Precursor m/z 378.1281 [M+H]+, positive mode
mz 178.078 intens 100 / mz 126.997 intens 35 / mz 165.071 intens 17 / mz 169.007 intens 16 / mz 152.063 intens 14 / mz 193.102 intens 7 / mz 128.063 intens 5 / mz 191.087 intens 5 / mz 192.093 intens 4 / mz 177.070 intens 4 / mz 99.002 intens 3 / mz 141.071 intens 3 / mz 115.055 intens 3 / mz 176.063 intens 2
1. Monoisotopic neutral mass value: 377.1198
2. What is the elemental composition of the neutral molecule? C21H19N3O2S
3. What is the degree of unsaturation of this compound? 14
4. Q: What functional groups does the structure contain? amide, benzene ring, thiazole
5. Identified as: N-{4-[4-(naphthalen-1-yl)-1,2,3,6-tetrahydropyridine-1-carbonyl]-1,3-thiazol-2-yl}acetamide
6. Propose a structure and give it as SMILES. CC(=O)Nc1nc(C(=O)N2CC=C(c3cccc4ccccc34)CC2)cs1
7. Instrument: Bruker timsTOF Pro 2
8. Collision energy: 60 eV
9. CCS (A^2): 194.6
